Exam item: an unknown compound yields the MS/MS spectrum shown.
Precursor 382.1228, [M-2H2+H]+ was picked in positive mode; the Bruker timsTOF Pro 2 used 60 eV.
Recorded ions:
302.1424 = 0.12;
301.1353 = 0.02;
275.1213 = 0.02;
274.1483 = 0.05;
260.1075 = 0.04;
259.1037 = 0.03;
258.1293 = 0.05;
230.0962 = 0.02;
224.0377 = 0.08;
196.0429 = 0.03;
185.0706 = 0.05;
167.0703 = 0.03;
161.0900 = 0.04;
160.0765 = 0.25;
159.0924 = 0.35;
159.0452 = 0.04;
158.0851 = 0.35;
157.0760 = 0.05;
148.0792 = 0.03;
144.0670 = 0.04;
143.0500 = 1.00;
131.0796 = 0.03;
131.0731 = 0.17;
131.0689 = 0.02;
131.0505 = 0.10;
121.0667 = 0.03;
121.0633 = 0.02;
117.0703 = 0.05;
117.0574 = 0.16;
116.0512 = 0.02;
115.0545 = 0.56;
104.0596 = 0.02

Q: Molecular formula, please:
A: C20H23N3O3S
Q: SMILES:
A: CN1Cc2ccccc2C(NC(=O)c2cc3c(c(S(N)(=O)=O)c2)CCC3)C1
